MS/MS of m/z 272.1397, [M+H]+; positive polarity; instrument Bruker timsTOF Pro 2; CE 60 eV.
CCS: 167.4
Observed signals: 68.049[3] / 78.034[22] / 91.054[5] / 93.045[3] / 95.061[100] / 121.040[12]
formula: C15H17N3O2
smiles: O=C(Nc1ccncc1)NC(CO)Cc1ccccc1
